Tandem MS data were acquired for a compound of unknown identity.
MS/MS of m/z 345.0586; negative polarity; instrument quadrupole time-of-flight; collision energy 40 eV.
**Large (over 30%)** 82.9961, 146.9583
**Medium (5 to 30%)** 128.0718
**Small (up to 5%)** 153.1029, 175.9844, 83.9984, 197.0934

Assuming [M-H]-, subtracting the adduct gives 345.0586 + 1.0073 = 346.0659 Da for the neutral.
Within 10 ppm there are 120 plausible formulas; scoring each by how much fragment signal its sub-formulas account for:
C13H18N2O5S2 +0.5 ppm, 100%
C12H18Cl2F2N2O3 -1.1 ppm, 100%
C9H14F3N4O5P +1.4 ppm, 100%
Tied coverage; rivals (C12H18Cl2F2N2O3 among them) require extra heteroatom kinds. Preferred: C13H18N2O5S2, +0.5 ppm, RDBE 6.
How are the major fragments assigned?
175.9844 C5H6NO2S2-, loss of C8H11NO3
153.1029 C8H13N2O-, loss of C5H4O4S2
146.9583 C4H3O2S2-, loss of C9H14N2O3
128.0718 C6H10NO2-, loss of C7H7NO3S2
82.9961 C4H3S-, loss of C9H14N2O5S
Structure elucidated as CN(CC(=O)NC1(C(=O)O)CCCC1)S(=O)(=O)c1cccs1; its formula is C13H18N2O5S2.
